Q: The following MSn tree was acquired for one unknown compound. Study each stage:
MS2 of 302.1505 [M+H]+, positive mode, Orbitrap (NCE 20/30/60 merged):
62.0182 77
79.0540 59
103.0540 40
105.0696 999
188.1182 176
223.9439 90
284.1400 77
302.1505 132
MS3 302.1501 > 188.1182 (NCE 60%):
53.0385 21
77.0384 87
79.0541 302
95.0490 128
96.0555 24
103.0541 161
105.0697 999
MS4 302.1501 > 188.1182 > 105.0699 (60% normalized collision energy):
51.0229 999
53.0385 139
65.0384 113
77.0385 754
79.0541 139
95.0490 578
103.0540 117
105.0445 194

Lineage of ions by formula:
C16H20N3O3+ -(C5H6O3)-> C11H14N3+ -(C3H5N3)-> C8H9+
FORMULA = C16H19N3O3
SMILES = Cc1ccccc1Cn1ccc(NC(=O)CCCC(=O)O)n1
